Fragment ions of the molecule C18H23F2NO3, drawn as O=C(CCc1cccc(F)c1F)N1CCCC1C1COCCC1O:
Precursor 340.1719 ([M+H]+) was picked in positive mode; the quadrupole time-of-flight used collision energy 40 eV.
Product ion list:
|| MZ || Abundance || Annotation ||
|| 70.0658 || 100.0 || C4H8N+ ||
|| 79.0548 || 4.5 ||  ||
|| 91.0543 || 5.5 || C7H7+ ||
|| 108.0814 || 4.2 ||  ||
|| 121.0448 || 5.1 || C8H6F+ ||
|| 124.1125 || 39.5 || C8H14N+ ||
|| 134.0968 || 6.1 || C9H12N+ ||
|| 136.1126 || 26.3 || C9H14N+ ||
|| 141.0514 || 83.7 || C8H7F2+ ||
|| 154.1230 || 67.0 || C9H16NO+ ||
|| 172.1337 || 14.6 || C9H18NO2+ ||
|| 340.1726 || 6.1 || C18H24F2NO3+ ||
CCS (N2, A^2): 171.1
